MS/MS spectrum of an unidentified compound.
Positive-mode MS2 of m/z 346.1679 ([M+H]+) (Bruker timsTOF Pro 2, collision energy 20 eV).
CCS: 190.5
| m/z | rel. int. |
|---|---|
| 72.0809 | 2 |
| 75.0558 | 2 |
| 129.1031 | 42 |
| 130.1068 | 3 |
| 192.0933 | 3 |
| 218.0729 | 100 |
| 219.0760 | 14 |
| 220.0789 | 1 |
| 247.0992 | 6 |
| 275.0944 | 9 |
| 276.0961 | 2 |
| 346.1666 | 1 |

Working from [M+H]+: M = 346.1679 - 1.0073 = 345.1606 Da.
Against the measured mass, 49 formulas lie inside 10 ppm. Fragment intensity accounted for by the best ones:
C9H22ClF2N9O +0.7 ppm, 92%
C17H20FN5O2 +1.5 ppm, 99%
C10H28N5O4PS +1.9 ppm, 99%
C9H27N7O3S2 -3.1 ppm, 92%
Candidate C17H20FN5O2 preferred (+1.5 ppm, RDBE 10); candidates such as C10H28N5O4PS achieve the same coverage only with more heteroatom kinds.
Fragment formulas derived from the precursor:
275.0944 C13H12FN4O2+, loss of C4H9N
247.0992 C12H12FN4O+, loss of C5H9NO
218.0729 C11H9FN3O+, loss of C6H12N2O
192.0933 C10H11FN3+, loss of C7H10N2O2
129.1031 C6H13N2O+, loss of C11H8FN3O
Possible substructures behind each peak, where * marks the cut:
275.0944 *C(=O)CNC(=O)Nc1cc(C)n(-c2cccc(F)c2)n1
247.0992 *CNC(=O)Nc1cc(C)n(-c2cccc(F)c2)n1
218.0729 *C(=O)Nc1cc(C)n(-c2cccc(F)c2)n1
192.0933 *Nc1cc(C)n(-c2cccc(F)c2)n1
Formula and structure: C17H20FN5O2; Cc1cc(NC(=O)NCC(=O)NCC2CC2)nn1-c1cccc(F)c1
